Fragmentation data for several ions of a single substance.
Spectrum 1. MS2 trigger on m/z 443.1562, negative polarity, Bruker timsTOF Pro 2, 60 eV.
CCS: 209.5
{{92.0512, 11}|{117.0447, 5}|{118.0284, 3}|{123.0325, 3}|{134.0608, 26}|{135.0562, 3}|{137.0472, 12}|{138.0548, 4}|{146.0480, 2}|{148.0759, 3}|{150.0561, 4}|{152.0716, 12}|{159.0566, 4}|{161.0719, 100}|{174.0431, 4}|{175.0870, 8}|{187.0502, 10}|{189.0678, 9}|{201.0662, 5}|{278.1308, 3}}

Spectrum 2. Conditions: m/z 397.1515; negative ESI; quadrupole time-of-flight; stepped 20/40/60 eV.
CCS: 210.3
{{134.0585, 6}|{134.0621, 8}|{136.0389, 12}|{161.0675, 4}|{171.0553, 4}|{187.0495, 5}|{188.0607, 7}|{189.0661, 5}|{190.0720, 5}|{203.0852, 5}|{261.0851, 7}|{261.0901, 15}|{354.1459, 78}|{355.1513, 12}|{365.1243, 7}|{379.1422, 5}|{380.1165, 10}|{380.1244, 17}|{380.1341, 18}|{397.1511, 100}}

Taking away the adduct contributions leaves 398.1580 from 443.1562 as [M+HCOO]-; 398.1588 from 397.1515 as [M-H]-.
Formula	C20H22N4O5
Fragments	from the [M+HCOO]- precursor, 187.0502 C10H7N2O2-; 161.0719 C9H9N2O-; 152.0716 C8H10NO2-; 134.0608 C8H8NO-; 92.0512 C6H6N-
Smiles	COc1cc(OC)cc(N2CCC(NC(=O)c3cccc(NC(N)=O)c3)C2=O)c1
